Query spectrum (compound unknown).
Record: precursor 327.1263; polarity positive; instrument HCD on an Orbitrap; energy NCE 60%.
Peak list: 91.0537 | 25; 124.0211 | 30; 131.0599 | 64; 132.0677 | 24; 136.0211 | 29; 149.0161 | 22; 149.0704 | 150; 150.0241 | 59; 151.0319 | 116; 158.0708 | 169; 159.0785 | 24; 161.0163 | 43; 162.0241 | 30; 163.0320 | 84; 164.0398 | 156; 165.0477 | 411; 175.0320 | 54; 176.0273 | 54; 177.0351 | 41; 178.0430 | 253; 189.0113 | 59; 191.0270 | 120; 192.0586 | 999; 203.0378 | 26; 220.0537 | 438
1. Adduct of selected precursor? [M+H]+
2. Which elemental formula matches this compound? C17H18N4OS
3. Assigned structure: CN(C)c1ccnc2sc(C(=O)NCc3ccccc3)c(N)c12
